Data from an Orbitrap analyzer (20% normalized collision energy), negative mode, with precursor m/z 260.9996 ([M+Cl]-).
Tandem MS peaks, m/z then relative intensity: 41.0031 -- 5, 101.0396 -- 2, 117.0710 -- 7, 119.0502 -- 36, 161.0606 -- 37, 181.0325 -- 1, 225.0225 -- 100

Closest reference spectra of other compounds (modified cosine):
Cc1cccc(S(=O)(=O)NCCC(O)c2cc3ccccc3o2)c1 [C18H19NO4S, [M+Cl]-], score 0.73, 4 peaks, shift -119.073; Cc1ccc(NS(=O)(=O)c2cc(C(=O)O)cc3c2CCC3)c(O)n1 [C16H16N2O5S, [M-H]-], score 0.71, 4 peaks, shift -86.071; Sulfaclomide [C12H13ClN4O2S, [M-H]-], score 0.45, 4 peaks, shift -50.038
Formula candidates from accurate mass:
C10H10O4S (+1.0 ppm), C8H12F2OS2 (+1.9 ppm), C10H8ClFN2O (-3.2 ppm), C11H6N4S (-4.9 ppm); 10 CHNOPSFCl formulas within 5 ppm
Molecular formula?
C10H10O4S
Product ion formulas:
225.0225 C10H9O4S-; 161.0606 C10H9O2-; 119.0502 C8H7O-
Tentative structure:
O=C(O)CC1CS(=O)(=O)c2ccccc21
